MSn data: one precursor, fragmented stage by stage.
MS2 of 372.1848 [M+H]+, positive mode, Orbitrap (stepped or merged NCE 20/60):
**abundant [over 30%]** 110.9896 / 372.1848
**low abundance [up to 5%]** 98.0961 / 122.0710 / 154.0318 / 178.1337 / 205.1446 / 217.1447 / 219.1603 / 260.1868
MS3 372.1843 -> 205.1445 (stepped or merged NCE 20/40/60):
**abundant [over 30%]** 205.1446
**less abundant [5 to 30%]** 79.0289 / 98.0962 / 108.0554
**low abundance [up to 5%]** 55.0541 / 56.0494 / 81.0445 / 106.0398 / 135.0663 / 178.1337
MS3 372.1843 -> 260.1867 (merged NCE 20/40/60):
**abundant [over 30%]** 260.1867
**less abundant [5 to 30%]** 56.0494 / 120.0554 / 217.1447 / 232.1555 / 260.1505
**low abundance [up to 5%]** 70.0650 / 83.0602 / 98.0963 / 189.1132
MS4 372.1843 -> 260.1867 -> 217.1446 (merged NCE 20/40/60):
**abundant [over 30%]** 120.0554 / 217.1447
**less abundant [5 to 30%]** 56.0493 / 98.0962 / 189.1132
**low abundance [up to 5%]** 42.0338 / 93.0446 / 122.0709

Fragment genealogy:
C19H26N5OS+ -(C8H9NOS)-> C11H17N4+
C19H26N5OS+ -(C5H4OS)-> C14H22N5+ -(C2H5N)-> C12H17N4+
Based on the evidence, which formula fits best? C19H25N5OS. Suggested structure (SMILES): C1CN(C(=O)c2cccs2)CCN1c1ccc(N2CCC(C)CC2)nn1.
